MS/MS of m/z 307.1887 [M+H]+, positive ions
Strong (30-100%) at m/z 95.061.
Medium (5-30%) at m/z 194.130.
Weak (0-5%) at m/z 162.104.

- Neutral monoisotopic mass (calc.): 306.1804
- Formulas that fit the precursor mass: C12H27N4O3P (-2.1 ppm), C14H22N6O2 (+3.3 ppm), C9H22F4N6O (+7.5 ppm); 20 CHNOPSFCl formulas within 10 ppm
- MolecularFormula: C14H22N6O2
- Count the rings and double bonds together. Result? 7
- Tentative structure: C(c1ccn(C)n1)N1CC(OC)CC1c1n[nH]c(=O)n1CC
- Instrument: Bruker timsTOF Pro 2
- Energy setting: 40 eV
